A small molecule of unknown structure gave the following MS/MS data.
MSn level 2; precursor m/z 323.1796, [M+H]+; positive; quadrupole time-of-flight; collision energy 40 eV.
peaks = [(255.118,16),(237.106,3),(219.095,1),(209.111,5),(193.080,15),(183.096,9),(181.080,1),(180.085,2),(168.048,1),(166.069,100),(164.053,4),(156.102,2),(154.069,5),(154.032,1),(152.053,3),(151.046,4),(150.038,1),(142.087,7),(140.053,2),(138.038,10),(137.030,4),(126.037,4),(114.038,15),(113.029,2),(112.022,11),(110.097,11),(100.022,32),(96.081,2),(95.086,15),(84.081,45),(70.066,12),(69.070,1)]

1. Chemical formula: C17H26N2O2S
2. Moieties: amide; piperidine; thiazole
3. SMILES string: Cc1csc(C2CCCCN2C(=O)C(C)OC2CCCC2)n1
4. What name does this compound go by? 2-(cyclopentyloxy)-1-[2-(4-methyl-1,3-thiazol-2-yl)piperidin-1-yl]propan-1-one
